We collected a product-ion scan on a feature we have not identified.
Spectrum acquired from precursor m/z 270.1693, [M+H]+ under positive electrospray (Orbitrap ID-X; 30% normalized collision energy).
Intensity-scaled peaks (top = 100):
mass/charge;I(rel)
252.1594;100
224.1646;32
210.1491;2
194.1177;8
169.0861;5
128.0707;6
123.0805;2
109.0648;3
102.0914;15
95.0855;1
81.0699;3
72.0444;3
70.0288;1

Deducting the [M+H]+ adduct from the precursor gives 270.1693 - 1.0073 = 269.1620 Da.
Against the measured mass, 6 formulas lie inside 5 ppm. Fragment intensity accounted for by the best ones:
C8H24N5O3P +1.3 ppm, 18%
C12H25F2NOS -1.7 ppm, 67%
C14H23NO4 -2.5 ppm, 100%
C7H20FN7O3 +3.2 ppm, 19%
For C14H23NO4, m/z 224.1646 corresponds to C13H22NO2+; C12H25F2NOS offers no such fragment.
Assigned: C14H23NO4; ppm error -2.5; rings + double bonds 4.
Interpreting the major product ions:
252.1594 C14H22NO3+, loss of water (H2O)
224.1646 C13H22NO2+, loss of formic acid (or H2O + CO) (CH2O2)
194.1177 C11H16NO2+, loss of C3H8O2
169.0861 C9H13O3+, loss of C5H11NO
128.0707 C6H10NO2+, loss of C8H14O2
102.0914 C5H12NO+, loss of C9H12O3
81.0699 C6H9+, loss of C8H15NO4
Suggested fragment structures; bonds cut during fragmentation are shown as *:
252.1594 *C(=O)CC1(CC(=O)N2CCOCC2C)CCCC1
224.1646 *CC1(CC(=O)N2CCOCC2C)CCCC1
194.1177 *C1COCCN1C(=O)CC1(*)CCCC1
169.0861 *C(=O)CC1(CC(=O)O)CCCC1
All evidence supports C14H23NO4 with the connectivity CC1COCCN1C(=O)CC1(CC(=O)O)CCCC1.
